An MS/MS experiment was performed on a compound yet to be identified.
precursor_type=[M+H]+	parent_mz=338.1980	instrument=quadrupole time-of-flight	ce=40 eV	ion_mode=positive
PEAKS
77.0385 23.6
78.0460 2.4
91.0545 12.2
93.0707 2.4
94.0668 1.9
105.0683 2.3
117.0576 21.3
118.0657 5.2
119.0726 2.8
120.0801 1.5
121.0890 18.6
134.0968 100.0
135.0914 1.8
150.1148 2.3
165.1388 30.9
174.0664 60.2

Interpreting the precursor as [M+H]+ gives M = 338.1980 - 1.0073, i.e. 337.1907 Da.
Of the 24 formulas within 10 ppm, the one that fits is C19H23N5O (+1.4 ppm, RDBE 11).
Major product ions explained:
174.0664 C9H8N3O+, loss of C10H16N2
165.1388 C10H17N2+, loss of C9H7N3O
134.0968 C9H12N+, loss of C10H12N4O
121.0890 C8H11N+, loss of C11H13N4O
118.0657 C8H8N+, loss of C11H16N4O
117.0576 C8H7N+, loss of C11H17N4O
91.0545 C7H7+, loss of C12H17N5O; benzyl/tropylium
77.0385 C6H5+, loss of C13H19N5O; phenyl
Bond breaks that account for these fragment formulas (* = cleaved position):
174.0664 *Cc1c(O)nnn1-c1ccccc1
165.1388 *N(C)Cc1cccc(N(C)C)c1
134.0968 *Cc1cccc(N(C)C)c1
121.0890 *c1cccc(N(C)C)c1
Output: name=5-[({[3-(dimethylamino)phenyl]methyl}(methyl)amino)methyl]-1-phenyl-1H-1,2,3-triazol-4-ol; formula=C19H23N5O; smiles=CN(Cc1cccc(N(C)C)c1)Cc1c(O)nnn1-c1ccccc1
